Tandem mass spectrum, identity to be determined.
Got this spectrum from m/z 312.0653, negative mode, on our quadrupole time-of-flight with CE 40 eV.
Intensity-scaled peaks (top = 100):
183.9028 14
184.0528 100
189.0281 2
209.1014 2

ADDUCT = [M-H]-
PRECURSOR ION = C15H11ClN5O-
FORMULA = C15H12ClN5O
RDBE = 12
SMILES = Cc1ncc(Cl)c(C(=O)Nc2cccc(-c3ccn[nH]3)c2)n1
